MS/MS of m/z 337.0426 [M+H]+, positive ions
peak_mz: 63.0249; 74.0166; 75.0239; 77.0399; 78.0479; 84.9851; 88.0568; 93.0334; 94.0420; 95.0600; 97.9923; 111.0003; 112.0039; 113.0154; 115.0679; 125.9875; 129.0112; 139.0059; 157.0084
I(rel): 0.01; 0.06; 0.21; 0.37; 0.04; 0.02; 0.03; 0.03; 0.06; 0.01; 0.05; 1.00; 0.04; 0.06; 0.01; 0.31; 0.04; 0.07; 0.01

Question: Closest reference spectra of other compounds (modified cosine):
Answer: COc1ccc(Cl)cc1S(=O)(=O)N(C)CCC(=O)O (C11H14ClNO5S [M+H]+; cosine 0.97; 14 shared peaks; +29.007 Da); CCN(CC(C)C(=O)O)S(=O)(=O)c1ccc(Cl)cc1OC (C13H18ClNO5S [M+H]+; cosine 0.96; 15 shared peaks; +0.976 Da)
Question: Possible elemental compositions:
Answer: C12H14ClFN2O4S (+1.9 ppm), C7H18Cl2N6OS2 (-2.2 ppm), C13H7ClF2N6O (+4.6 ppm), C10H11ClF2N6OS (-5.5 ppm); 122 CHNOPSFCl formulas within 10 ppm
Question: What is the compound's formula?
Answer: C12H14ClFN2O4S
Question: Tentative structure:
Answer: COc1ccc(Cl)cc1S(=O)(=O)N1CC(F)CC1C(N)=O
Question: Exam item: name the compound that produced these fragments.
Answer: (2S,4R)-1-(5-chloro-2-methoxybenzenesulfonyl)-4-fluoropyrrolidine-2-carboxamide
Question: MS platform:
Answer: Bruker timsTOF Pro 2
Question: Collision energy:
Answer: 60 eV
Question: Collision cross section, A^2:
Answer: 166.1
